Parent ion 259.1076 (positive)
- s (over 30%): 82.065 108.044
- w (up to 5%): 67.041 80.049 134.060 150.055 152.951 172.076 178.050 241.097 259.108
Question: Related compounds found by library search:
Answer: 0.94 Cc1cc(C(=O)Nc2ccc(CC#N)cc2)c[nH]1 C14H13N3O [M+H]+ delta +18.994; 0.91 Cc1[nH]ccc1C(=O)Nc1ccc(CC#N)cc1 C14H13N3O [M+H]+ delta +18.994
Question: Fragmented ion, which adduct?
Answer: [M+H]+
Question: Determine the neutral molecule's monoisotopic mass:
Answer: 258.1004
Question: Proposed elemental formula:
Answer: C14H14N2O3
Question: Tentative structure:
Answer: c1cc(C(=O)Nc2ccc(C(=O)O)c(C)c2)n(C)c1
Question: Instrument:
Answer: Orbitrap ID-X
Question: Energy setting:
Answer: NCE 30%
